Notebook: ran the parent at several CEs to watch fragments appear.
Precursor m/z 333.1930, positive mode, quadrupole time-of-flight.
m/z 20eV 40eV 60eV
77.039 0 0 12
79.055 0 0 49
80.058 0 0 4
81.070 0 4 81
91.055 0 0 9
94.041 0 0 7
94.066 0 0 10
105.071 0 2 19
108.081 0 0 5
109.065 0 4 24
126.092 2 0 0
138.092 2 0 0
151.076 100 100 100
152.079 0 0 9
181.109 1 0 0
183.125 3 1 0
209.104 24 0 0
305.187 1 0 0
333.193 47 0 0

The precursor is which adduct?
[M+H]+
Give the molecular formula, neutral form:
C17H24N4O3
Predicted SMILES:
COC1CN(C(=O)c2cc(C(C)C)oc2C)CC1c1cn(C)nn1
